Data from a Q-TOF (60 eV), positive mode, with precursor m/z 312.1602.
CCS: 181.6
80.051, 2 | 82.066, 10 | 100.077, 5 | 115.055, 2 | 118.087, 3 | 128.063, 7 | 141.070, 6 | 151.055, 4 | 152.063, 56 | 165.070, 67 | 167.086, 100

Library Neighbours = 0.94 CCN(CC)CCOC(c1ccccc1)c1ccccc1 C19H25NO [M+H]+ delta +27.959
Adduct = [M+H]+
Neutral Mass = 311.1521
Candidate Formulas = C11H23ClFN5O2 (+1.6 ppm), C19H21NO3 (+2.5 ppm), C9H22FN7O2S (-3.4 ppm), C17H18FN5 (-5.5 ppm); 27 CHNOPSFCl formulas within 10 ppm
Formula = C19H21NO3
Precursor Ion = C19H22NO3+
Fragments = 167.086 C13H11+; 165.070 C13H9+; 152.063 C12H8+; 151.055 C12H7+; 100.077 C5H10NO+; 82.066 C5H8N+
Name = 2-{[1,1'-biphenyl]-4-yl}-1-[(2S,4R)-4-hydroxy-2-(hydroxymethyl)pyrrolidin-1-yl]ethan-1-one
Smiles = O=C(Cc1ccc(-c2ccccc2)cc1)N1CC(O)CC1CO
